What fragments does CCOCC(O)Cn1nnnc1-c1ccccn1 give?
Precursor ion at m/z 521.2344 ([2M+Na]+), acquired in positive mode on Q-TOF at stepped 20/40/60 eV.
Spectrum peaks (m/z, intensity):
272.112:100 244.106:27 102.030:2
